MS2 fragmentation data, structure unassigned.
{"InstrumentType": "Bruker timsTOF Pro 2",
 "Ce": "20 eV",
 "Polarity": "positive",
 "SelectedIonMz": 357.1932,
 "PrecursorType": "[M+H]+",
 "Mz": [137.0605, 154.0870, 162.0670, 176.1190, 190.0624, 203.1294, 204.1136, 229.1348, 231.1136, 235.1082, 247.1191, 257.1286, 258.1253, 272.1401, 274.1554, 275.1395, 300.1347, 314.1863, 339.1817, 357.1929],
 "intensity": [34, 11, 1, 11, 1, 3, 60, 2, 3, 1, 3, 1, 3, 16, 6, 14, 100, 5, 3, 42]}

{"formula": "C19H24N4O3", "smiles": "c1(C(=O)NC2CC(=O)N(C3CC3)C2c2ccnn2C)cc(C)c(CC)o1"}
